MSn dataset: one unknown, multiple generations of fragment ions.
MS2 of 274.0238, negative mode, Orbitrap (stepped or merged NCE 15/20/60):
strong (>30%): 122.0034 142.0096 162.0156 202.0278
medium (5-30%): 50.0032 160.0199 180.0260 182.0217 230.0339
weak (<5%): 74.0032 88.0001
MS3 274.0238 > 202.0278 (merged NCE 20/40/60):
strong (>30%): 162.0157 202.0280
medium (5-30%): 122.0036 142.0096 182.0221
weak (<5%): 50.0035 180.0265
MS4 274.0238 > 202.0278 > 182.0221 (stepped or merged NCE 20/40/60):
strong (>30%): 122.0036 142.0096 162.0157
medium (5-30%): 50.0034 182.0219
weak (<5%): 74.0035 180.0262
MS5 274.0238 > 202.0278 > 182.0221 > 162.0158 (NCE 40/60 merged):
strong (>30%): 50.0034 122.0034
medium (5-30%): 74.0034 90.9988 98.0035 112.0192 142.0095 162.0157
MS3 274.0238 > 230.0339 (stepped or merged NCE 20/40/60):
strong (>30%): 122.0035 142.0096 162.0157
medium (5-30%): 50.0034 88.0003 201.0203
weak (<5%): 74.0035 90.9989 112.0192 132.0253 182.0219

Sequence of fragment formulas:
C10H4F4N3O2- -(CO2)-> C9H4F4N3-
State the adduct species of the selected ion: [M-H]-. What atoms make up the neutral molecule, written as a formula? C10H5F4N3O2. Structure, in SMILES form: O=C(O)c1nnn(-c2ccc(F)cc2)c1C(F)(F)F.
